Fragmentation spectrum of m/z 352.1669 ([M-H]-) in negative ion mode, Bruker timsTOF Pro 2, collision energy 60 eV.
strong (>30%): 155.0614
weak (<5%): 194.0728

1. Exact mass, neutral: 353.1739
2. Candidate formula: C20H23N3O3
3. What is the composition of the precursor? C20H22N3O3-
4. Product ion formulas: 155.0614 C10H7N2-
5. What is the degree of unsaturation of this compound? 11
6. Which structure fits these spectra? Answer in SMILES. O=C(NC1CCCCCCC1C(=O)O)c1cnc(-c2ccccc2)nc1
